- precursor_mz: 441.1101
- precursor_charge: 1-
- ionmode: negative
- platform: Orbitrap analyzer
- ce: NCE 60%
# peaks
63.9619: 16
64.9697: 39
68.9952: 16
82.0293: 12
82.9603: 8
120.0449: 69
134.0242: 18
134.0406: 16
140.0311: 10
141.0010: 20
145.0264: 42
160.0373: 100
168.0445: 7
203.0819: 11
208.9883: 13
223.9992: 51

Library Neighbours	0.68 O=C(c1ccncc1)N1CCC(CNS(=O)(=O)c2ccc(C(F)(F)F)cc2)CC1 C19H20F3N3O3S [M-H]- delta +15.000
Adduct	[M-H]-
Candidate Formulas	C20H21F3N2O4S (-0.1 ppm), C18H24ClN4O5P (+0.2 ppm), C13H25ClF2N2O10 (+1.8 ppm); 160 CHNOPSFCl formulas within 5 ppm
Formula	C20H21F3N2O4S
Groups	lactam, sulfonamide, benzene ring, trifluoromethyl
Smiles	CCOc1ccc(N2CC(CNS(=O)(=O)c3ccccc3C(F)(F)F)CC2=O)cc1
